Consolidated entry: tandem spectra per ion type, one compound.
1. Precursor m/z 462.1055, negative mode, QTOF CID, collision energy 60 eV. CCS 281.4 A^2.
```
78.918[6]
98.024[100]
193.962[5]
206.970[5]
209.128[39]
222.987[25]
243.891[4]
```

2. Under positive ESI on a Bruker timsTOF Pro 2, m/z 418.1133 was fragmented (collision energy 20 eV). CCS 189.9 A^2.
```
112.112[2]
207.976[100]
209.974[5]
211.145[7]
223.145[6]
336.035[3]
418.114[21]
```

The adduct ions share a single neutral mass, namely 417.1073 from 462.1055 as [M+HCOO]-; 417.1060 from 418.1133 as [M+H]+.
Question: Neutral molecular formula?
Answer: C20H24BrN3O2
Question: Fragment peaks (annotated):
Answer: from the [M+H]+ precursor, 336.035 C14H15BrN3O2+; 223.145 C12H19N2O2+; 211.145 C11H19N2O2+; 207.976 C9H7BrN+
Question: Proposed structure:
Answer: [nH]1c(CNC(=O)C2CC(=O)N(C3CCCCC3)C2)cc2cc(Br)ccc12
